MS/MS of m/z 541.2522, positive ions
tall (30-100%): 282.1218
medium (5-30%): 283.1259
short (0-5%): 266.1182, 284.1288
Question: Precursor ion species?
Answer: [2M+Na]+
Question: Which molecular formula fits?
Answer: C14H17N3O2
Question: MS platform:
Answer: Bruker timsTOF Pro 2
Question: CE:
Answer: 40 eV
Question: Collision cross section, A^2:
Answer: 227.3
